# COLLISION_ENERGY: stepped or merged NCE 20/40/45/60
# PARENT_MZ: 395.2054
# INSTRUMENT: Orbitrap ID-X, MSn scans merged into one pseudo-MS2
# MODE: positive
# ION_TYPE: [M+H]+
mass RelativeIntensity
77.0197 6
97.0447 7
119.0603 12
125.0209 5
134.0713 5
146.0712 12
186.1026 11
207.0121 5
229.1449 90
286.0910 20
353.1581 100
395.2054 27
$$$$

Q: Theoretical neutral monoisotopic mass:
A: 394.1980
Q: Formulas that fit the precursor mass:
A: C20H25F3N4O (+0.2 ppm), C16H27N8O2P (-3.4 ppm), C16H32FN4O2PS (+3.5 ppm); 38 CHNOPSFCl formulas within 5 ppm
Q: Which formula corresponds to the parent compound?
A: C20H25F3N4O
Q: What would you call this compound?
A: 4,4,4-trifluoro-1-{5-[1-(propan-2-yl)-1H-1,3-benzodiazol-2-yl]-octahydropyrrolo[3,4-c]pyrrol-2-yl}butan-1-one
Q: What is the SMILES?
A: CC(C)n1c(N2CC3CN(C(=O)CCC(F)(F)F)CC3C2)nc2ccccc21
